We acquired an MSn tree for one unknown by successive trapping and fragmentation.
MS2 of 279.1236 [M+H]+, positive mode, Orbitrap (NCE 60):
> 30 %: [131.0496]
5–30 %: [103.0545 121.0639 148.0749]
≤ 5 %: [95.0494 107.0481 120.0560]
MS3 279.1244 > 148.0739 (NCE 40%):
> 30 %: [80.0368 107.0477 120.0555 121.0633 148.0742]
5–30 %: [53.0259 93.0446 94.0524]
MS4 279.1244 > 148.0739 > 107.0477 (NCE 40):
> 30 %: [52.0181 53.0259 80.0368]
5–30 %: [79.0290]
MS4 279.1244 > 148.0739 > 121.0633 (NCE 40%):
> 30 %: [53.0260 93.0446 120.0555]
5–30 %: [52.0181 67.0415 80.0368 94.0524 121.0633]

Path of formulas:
C16H15N4O+ -(C9H7O)-> C7H8N4+ -(C2H3N)-> C5H5N3+
C16H15N4O+ -(C9H7O)-> C7H8N4+ -(CHN)-> C6H7N3+
MolecularFormula:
C16H14N4O
Structure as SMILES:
Cc1[nH]nc2ncc(NCc3ccc4occc4c3)cc12
